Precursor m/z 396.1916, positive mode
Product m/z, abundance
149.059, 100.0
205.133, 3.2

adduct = [M+H]+
neutral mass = 395.1845
formula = C22H25N3O4
fragments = 205.133 C12H17N2O+, 149.059 C9H9O2+
smiles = O=C(NCc1ccc2c(c1)OCCO2)NC1CCN(C(=O)c2ccccc2)CC1
instrument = Orbitrap ID-X
collision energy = NCE 20%
